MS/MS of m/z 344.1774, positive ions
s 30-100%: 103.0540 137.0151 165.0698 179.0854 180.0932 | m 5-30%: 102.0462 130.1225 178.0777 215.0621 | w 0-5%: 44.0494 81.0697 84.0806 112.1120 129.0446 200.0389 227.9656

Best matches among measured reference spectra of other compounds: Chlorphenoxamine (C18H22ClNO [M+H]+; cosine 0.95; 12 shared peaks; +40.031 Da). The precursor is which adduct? [M+H]+. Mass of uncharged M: 343.1703. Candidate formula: C21H26ClNO. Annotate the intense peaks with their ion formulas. 215.0621 C14H12Cl+; 180.0932 C14H12+; 179.0854 C14H11+; 178.0777 C14H10+; 165.0698 C13H9+; 137.0151 C8H6Cl+; 130.1225 C7H16NO+; 103.0540 C8H7+. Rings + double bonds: 9. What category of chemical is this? Benzene and substituted derivatives / Diphenylmethanes. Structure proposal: C1(CCOC(C)(c2ccccc2)c2ccc(Cl)cc2)CCCN1C. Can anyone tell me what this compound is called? clemastine. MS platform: Orbitrap ID-X. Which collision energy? 60% (normalized).
